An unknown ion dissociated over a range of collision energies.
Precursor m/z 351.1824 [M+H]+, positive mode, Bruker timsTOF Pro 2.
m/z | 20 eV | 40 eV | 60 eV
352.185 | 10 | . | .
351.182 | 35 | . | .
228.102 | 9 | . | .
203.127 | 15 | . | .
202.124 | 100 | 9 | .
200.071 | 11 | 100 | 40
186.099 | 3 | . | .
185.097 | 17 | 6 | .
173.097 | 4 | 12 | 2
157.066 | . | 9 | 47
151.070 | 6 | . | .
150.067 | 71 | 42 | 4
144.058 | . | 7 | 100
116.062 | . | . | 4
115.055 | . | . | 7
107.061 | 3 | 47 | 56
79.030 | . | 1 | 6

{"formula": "C20H22N4O2", "smiles": "O=C(NCCc1cnccn1)N1CCC2(C=Cc3ccccc3O2)CC1"}
